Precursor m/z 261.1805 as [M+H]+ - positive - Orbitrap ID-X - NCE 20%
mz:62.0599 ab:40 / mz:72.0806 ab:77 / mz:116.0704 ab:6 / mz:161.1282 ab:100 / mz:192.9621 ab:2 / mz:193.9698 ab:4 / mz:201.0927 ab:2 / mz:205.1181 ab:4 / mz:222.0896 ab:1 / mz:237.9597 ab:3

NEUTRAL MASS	260.1736
CANDIDATE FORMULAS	C12H24N2O4 (-1.5 ppm), C13H25FN2S (+3.7 ppm)
FORMULA	C12H24N2O4
PRECURSOR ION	C12H25N2O4+
FRAGMENTS	205.1181 C8H17N2O4+; 161.1282 C7H17N2O2+; 116.0704 C5H10NO2+; 72.0806 C4H10N+; 62.0599 C2H8NO+
DIAGNOSTIC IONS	72.0806 = valine immonium
SMILES	C(NC(=O)OC(C)(C)C)(C(=O)N(C)OC)C(C)C
